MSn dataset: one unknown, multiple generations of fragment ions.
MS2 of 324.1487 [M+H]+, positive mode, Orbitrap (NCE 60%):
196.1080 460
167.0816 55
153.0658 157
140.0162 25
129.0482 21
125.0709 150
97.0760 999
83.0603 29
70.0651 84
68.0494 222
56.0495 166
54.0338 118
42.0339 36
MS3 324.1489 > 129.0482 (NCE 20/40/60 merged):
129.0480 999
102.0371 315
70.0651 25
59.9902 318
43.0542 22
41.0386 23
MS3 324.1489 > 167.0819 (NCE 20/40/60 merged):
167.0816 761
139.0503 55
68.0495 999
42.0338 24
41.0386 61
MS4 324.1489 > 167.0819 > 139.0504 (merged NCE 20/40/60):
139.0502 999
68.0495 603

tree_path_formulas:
C14H22N5O2S+ -(C9H13N3O2)-> C5H9N2S+
C14H22N5O2S+ -(C6H11N3S)-> C8H11N2O2+ -(C2H4)-> C6H7N2O2+
1. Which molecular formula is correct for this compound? C14H21N5O2S
2. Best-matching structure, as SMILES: C12CN(Cc3nc(C(C)C)ns3)CCN1C(=O)N(CC)C2=O
